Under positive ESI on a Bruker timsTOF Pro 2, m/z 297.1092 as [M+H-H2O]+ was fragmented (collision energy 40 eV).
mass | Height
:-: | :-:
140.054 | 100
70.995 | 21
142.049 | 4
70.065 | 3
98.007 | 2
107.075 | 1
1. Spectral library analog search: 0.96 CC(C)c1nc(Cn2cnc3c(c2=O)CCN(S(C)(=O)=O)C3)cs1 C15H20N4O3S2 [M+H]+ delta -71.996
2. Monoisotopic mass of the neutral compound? 314.1123
3. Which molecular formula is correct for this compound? C14H22N2O2S2
4. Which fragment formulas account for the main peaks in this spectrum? 140.054 C7H10NS+
5. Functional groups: amide; thiazole
6. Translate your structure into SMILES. c1sc(C(C)C)nc1CS(=O)CC(=O)NC1CCCC1
